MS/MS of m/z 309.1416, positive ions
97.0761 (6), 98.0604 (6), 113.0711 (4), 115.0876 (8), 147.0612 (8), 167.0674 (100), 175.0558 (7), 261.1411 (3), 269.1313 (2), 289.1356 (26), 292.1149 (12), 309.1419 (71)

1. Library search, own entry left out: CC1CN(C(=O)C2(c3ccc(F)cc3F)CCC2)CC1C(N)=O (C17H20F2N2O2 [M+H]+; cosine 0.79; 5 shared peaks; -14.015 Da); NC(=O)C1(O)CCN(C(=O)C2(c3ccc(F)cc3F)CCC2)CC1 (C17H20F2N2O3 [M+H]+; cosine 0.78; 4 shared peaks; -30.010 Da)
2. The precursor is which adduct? [M+H]+
3. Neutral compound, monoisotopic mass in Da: 308.1336
4. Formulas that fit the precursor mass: C16H18F2N2O2 (+2.2 ppm), C13H22ClF5 (+4.2 ppm), C18H25ClS (-7.2 ppm), C15H20N2O5 (-9.4 ppm); 32 CHNOPSFCl formulas within 10 ppm
5. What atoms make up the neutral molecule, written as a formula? C16H18F2N2O2
6. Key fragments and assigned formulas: 292.1149 C16H16F2NO2+, 289.1356 C16H18FN2O2+, 175.0558 C11H8FO+, 167.0674 C10H9F2+, 115.0876 C5H11N2O+, 113.0711 C5H9N2O+, 98.0604 C5H8NO+, 97.0761 C5H9N2+
7. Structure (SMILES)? NC(=O)C1CCN(C(=O)C2(c3ccccc3)CC(F)(F)C2)C1
8. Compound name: 1-(3,3-difluoro-1-phenylcyclobutanecarbonyl)pyrrolidine-3-carboxamide
9. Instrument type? Bruker timsTOF Pro 2
10. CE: 20 eV
11. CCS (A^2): 164.9
